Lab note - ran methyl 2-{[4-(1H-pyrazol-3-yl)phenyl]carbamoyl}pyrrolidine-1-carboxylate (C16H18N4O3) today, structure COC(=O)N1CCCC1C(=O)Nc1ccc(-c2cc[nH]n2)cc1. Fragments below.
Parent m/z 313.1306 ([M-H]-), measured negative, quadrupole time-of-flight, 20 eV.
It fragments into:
INTENSE [over 30%]: 253.073,281.104
MODERATE [5 to 30%]: 158.072,184.052,313.134
CCS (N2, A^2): 192.8
